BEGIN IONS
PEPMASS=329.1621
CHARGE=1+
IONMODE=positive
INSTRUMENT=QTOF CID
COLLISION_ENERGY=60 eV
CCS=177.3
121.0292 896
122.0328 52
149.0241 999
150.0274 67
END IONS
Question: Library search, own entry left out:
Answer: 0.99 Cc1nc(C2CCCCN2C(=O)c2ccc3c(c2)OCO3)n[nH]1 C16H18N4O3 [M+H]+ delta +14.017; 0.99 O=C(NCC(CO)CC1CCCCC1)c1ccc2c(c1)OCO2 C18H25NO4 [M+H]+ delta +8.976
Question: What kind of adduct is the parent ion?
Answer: [M+H]+
Question: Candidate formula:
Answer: C17H20N4O3
Question: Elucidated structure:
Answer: CCn1cnnc1C1CCN(C(=O)c2ccc3c(c2)OCO3)CC1
Question: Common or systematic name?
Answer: 1-(1,3-dioxaindane-5-carbonyl)-4-(4-ethyl-4H-1,2,4-triazol-3-yl)piperidine
